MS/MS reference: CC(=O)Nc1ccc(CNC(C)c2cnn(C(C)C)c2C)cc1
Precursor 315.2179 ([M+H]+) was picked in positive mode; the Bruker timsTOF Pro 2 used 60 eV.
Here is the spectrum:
121.076: 2; 111.092: 3; 109.076: 95; 106.066: 100; 94.065: 3; 83.061: 47; 82.065: 11; 80.050: 4; 79.055: 3; 77.039: 7;
68.050: 4; 67.042: 2
CCS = 168.9
